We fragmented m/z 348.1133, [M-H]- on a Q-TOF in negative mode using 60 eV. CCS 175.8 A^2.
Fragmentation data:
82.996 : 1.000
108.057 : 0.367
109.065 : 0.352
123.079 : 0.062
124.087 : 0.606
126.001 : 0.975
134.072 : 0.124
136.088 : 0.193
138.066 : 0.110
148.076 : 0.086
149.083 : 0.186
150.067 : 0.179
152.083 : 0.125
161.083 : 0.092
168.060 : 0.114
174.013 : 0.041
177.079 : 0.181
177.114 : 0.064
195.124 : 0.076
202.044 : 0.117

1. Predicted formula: C15H19N5O3S
2. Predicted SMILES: CC(C)c1n[nH]c(C2CN(C(=O)c3cc(C(N)=O)cs3)CCO2)n1
